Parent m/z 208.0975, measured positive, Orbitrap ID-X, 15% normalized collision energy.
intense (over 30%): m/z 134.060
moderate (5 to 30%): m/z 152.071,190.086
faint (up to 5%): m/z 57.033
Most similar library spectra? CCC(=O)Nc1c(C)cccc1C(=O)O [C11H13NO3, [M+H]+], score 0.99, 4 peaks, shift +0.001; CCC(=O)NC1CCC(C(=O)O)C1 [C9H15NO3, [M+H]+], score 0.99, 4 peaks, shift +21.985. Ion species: [M+H]+. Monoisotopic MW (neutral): 207.0895. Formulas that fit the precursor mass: C8H14FNO4 (-2.2 ppm), C11H13NO3 (+3.3 ppm), C9H15F2NS (+4.3 ppm). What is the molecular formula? C11H13NO3. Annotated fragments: 190.086 C11H12NO2+; 152.071 C8H10NO2+; 134.060 C8H8NO+. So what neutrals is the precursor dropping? H2O (water) to 190.086. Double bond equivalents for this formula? 6. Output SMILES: CCC(=O)Nc1ccc(C)cc1C(=O)O.
